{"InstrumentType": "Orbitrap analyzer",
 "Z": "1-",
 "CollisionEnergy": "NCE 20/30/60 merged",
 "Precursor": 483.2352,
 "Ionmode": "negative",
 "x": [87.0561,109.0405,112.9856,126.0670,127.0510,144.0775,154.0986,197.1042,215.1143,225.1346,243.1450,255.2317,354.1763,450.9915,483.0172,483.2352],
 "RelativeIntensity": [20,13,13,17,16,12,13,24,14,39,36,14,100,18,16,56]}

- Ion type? [M-H]-
- What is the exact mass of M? 484.2434
- what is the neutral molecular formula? C24H32N6O5
- Determine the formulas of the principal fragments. 354.1763 C15H24N5O5-
- What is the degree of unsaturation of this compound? 12
- Structural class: Organic acids and derivatives > Carboxylic acids and derivatives > Amino acids, peptides, and analogues
- Give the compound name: 9-(1H-indol-3-ylmethyl)-6,12-dimethyl-3-propan-2-yl-1,4,7,10,13-pentazacyclopentadecane-2,5,8,11,14-pentone
- Which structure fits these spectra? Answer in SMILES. CC1NC(=O)CNC(=O)C(C(C)C)NC(=O)C(C)NC(=O)C(Cc2c[nH]c3ccccc23)NC1=O
